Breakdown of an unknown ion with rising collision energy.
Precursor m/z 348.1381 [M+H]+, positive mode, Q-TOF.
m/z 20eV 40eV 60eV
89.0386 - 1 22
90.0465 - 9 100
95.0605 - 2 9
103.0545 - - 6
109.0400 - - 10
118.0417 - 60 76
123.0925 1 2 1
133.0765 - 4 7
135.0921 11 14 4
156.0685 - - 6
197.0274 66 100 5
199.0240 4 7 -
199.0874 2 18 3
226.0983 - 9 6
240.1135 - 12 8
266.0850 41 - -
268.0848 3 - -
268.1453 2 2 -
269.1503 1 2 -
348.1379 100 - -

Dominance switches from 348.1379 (C17H22N3O3S+) to 90.0465 (C7H6+) across the collision energy range.
{"fragments": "266.0850 C13H16NO3S+; 240.1135 C14H14N3O+; 197.0274 C9H9O3S+; 135.0921 C8H11N2+; 90.0465 C7H6+; 89.0386 C7H5+", "formula": "C17H21N3O3S", "smiles": "Cn1cc(C2CCCN2C(=O)c2cccc(CS(C)(=O)=O)c2)cn1"}
